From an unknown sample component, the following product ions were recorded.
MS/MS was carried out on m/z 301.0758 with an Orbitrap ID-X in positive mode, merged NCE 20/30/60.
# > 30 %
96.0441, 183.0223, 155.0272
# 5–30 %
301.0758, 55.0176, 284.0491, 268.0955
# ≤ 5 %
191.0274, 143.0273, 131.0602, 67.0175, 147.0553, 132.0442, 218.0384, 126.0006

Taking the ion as [M+H]+, the neutral mass is 301.0758 - 1.0073 = 300.0685 Da.
Formula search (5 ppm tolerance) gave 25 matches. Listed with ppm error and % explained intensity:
C10H15ClF2N2O4 -1.1 ppm, 93%
C14H12N4O2S +1.4 ppm, 100%
C13H14ClFN2O3 +2.8 ppm, 96%
C14H12N4O2S explains m/z 126.0006 as C5H4NOS+, a fragment for which C13H14ClFN2O3 has no subformula.
The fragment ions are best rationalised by C14H12N4O2S (delta +1.4 ppm, RDBE 11).
Interpreting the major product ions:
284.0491 C14H10N3O2S+, loss of ammonia (H3N)
191.0274 C9H7N2OS+, loss of C5H6N2O
183.0223 C7H7N2O2S+, loss of C7H6N2
155.0272 C6H7N2OS+, loss of C8H6N2O
143.0273 C5H7N2OS+, loss of C9H6N2O
Confirmed: Cc1cc(=O)nc(SCC(=O)Nc2ccccc2C#N)[nH]1 (C14H12N4O2S).
